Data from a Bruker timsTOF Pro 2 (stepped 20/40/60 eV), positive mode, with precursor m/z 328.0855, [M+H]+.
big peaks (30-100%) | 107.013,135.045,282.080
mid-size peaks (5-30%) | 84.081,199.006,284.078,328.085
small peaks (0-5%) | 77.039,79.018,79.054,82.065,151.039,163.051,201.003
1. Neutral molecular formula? C14H17NO6S
2. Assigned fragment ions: 282.080 C13H16NO4S+; 199.006 C8H7O4S+; 135.045 C8H7O2+; 107.013 C6H3O2+; 84.081 C5H10N+
3. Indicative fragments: 77.039 = phenyl
4. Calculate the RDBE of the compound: 7
5. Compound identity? rac-(2R,5R)-1-(2,3-dihydro-1,4-benzodioxine-5-sulfonyl)-5-methylpyrrolidine-2-carboxylic acid
6. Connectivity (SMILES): CC1CCC(C(=O)O)N1S(=O)(=O)c1cccc2c1OCCO2
